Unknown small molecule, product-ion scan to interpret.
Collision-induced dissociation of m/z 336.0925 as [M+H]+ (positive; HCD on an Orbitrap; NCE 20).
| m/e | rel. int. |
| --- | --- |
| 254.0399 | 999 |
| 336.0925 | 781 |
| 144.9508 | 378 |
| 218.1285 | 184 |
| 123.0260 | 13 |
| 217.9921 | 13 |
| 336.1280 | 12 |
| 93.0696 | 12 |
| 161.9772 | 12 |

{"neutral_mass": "335.0859", "precursor_ion": "C16H19ClN3OS+", "fragments": "254.0399 C12H13ClNOS+; 218.1285 C12H16N3O+; 144.9508 C5H2ClOS+", "formula": "C16H18ClN3OS", "rdbe": "9", "groups": "amide, piperidine, pyrrolidine, thiophene, pyrazole, aryl chloride", "smiles": "Cc1cnn(C2CC3CCC(C2)N3C(=O)c2ccc(Cl)s2)c1"}
